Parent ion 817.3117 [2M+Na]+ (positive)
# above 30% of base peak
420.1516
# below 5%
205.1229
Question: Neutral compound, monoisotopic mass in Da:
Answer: 397.1613
Question: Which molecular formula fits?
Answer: C19H22F3N3O3
Question: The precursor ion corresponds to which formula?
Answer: C38H44F6N6NaO6+
Question: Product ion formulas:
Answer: 205.1229 C13H17O2+
Question: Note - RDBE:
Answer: 9
Question: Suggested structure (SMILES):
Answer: COc1ccc(CNC(=O)c2cnn(CC(F)(F)F)c2)cc1OC1CCCC1
Question: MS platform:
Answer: Bruker timsTOF Pro 2
Question: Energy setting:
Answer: 40 eV
Question: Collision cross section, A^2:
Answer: 273.8
